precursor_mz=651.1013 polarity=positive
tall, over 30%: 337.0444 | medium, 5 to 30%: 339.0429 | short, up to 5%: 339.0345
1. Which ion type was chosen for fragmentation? [2M+Na]+
2. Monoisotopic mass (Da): 314.0548
3. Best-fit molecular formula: C16H14N2OS2
4. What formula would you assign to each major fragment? 337.0444 C16H14N2NaOS2+
5. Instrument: Bruker timsTOF Pro 2
6. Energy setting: 40 eV
7. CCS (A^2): 255.4
